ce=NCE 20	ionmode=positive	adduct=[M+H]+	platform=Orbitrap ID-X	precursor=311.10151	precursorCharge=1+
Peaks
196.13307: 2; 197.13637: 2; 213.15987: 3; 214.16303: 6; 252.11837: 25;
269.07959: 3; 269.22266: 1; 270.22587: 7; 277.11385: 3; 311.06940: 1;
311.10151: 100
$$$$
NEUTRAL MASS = 310.0940
FORMULA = C18H15FN2S
FRAGMENTS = 252.11837 C17H15FN+
GROUPS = benzene ring; aryl fluoride
NAME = 4-(4-fluorophenyl)-3,4,5,6-tetrahydrobenzo[h]quinazoline-2(1H)-thione
SMILES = C1Cc2ccccc2C2=C1C(c1ccc(F)cc1)NC(=S)N2
